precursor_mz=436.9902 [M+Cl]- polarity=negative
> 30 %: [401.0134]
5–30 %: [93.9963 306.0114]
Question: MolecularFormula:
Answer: C16H16Cl2N2O4S
Question: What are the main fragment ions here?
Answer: 401.0134 C16H15Cl2N2O4S-; 93.9963 CH4NO2S-
Question: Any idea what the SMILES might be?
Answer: O=S(=O)(NC)c1cc(C(=O)N2CCc3c(Cl)cc(Cl)cc3C2)c(C)o1
Question: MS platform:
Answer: Orbitrap ID-X
Question: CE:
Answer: NCE 20%
